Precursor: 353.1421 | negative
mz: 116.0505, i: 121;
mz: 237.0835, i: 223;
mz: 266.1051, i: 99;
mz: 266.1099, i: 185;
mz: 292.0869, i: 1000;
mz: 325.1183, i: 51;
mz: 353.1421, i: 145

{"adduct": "[M-H]-", "formula": "C19H19FN4O2", "smiles": "c1(F)ccc(-c2nn(-c3ccccc3)cc2CNC(=O)NOCC)cc1", "instrument": "Bruker timsTOF Pro 2", "collision_energy": "20 eV", "ccs": "192.5"}
